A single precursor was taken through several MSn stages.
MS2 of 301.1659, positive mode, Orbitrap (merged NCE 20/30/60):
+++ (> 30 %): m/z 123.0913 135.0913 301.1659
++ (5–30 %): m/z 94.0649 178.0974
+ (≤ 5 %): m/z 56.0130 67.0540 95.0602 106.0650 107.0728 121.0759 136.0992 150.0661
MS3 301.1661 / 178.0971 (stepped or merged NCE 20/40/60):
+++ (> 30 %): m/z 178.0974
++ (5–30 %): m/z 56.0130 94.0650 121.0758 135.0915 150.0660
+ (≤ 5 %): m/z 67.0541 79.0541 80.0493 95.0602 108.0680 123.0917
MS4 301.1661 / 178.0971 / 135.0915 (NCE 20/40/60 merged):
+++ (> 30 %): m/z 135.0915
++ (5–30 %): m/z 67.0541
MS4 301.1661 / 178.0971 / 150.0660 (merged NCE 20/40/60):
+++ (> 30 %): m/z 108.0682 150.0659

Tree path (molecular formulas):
C16H21N4O2+, minus C7H9NO gives C9H12N3O+, minus CHNO gives C8H11N2+
C16H21N4O2+, minus C7H9NO gives C9H12N3O+, minus C2H4 gives C7H8N3O+
Question: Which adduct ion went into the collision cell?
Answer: [M+H]+
Question: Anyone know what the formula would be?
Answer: C16H20N4O2
Question: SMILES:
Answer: C1CCc2onc(C(=O)NCc3c4c(nn3C)CCC4)c2C1
